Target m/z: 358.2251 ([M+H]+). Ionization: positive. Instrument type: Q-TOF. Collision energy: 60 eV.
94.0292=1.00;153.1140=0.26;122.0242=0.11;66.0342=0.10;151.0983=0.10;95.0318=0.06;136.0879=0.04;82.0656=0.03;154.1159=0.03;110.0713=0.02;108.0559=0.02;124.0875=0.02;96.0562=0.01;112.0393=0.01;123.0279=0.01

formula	C19H27N5O2
precursor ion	C19H28N5O2+
fragments	153.1140 C7H13N4+, 151.0983 C7H11N4+, 122.0242 C6H4NO2+, 94.0292 C5H4NO+, 66.0342 C4H4N+
smiles	CC(C)Oc1cccc(C(=O)N2CCC(c3nncn3C(C)C)CC2)n1
